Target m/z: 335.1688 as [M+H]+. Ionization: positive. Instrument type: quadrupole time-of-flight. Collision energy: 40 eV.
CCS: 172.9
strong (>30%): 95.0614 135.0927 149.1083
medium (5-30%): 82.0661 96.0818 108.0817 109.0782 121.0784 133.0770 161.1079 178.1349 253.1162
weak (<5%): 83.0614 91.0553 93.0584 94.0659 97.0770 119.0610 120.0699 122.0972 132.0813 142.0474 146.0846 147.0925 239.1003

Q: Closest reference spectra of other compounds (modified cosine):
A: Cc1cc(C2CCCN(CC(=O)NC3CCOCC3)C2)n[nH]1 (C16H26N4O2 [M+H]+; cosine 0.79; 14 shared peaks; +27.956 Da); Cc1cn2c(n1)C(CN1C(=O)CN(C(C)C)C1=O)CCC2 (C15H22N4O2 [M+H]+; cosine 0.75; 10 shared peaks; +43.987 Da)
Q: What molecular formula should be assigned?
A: C17H20F2N4O
Q: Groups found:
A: amide, tertiary amine, benzene ring, piperidine, pyrazole, aryl fluoride
Q: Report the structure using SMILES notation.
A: Cn1nccc1C1CCCCN1CC(=O)Nc1c(F)cccc1F
